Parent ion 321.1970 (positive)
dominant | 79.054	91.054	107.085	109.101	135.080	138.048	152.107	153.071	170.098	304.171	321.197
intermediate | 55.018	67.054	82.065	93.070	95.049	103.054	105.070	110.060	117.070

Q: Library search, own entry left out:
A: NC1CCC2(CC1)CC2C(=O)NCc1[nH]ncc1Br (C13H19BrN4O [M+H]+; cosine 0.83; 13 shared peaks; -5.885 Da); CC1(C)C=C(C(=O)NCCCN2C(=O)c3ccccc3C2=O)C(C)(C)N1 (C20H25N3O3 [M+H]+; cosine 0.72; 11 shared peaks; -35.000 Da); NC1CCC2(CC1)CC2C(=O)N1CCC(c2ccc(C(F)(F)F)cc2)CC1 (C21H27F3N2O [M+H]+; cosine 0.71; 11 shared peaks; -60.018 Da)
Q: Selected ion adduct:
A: [M+H]+
Q: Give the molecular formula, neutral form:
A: C18H25FN2O2
Q: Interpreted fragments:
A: 304.171 C18H23FNO2+, 170.098 C9H13FNO+, 153.071 C9H10FO+, 135.080 C9H11O+, 79.054 C6H7+
Q: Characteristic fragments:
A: 91.054 = benzyl/tropylium
Q: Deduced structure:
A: COc1ccc(F)cc1CCNC(=O)C1CC12CCC(N)CC2
Q: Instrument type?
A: Orbitrap ID-X
Q: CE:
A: merged NCE 20/30/60
